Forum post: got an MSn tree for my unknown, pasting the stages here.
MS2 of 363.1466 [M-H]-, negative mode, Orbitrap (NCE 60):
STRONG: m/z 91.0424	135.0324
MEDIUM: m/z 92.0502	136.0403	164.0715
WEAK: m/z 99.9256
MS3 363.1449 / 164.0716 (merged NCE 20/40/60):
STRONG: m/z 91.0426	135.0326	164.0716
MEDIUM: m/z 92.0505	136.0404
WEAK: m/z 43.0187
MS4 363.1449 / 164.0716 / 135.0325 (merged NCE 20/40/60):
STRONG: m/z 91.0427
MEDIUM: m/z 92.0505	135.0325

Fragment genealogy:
C20H19N4O3-, minus C11H9N3O gives C9H10NO2-, minus C2H5 gives C7H5NO2-
Which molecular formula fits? C20H20N4O3. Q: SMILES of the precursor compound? CCOC(=O)c1ccc(NC(=O)NCc2ccc(-n3cccn3)cc2)cc1. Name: Ethyl 4-((4-pyrazol-1-ylphenyl)methylcarbamoylamino)benzoate.
